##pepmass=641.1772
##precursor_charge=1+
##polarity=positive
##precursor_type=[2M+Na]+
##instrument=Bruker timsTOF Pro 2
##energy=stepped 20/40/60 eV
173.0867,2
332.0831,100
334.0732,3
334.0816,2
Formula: C17H15N3OS
Rdbe: 12
